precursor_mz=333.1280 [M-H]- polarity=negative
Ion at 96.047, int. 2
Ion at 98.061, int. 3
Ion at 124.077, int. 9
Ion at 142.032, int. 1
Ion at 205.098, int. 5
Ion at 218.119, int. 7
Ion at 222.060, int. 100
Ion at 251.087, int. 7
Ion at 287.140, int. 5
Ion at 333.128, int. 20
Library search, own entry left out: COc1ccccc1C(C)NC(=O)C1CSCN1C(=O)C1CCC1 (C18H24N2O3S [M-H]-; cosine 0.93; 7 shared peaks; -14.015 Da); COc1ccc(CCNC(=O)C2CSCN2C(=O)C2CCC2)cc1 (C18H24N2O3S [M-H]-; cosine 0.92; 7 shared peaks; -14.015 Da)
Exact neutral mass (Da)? 334.1351
MolecularFormula: C17H22N2O3S
Key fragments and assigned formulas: 222.060 C11H12NO2S-; 218.119 C13H16NO2-; 124.077 C7H10NO-
Structure, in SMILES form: S1CC(C(=O)NC2CCCc3occc32)N(C(=O)C2CCC2)C1
Compound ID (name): 3-cyclobutanecarbonyl-N-(4,5,6,7-tetrahydro-1-benzofuran-4-yl)-1,3-thiazolidine-4-carboxamide
Instrument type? Bruker timsTOF Pro 2
Which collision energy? 20/40/60 eV combined
Collision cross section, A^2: 178.0
